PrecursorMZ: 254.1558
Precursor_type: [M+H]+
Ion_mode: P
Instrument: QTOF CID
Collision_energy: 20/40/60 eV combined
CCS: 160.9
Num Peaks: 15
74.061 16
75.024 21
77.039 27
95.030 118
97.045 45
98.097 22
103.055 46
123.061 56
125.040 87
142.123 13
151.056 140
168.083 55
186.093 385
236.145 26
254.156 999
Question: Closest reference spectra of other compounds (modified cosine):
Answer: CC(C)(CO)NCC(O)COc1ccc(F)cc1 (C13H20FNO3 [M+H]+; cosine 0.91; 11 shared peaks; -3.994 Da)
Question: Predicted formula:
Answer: C14H20FNO2
Question: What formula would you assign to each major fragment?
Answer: 186.093 C9H13FNO2+, 151.056 C9H8FO+, 125.040 C7H6FO+, 123.061 C8H8F+, 95.030 C6H4F+
Question: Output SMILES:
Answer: c1cc(OCC(O)CNC2CCCC2)ccc1F
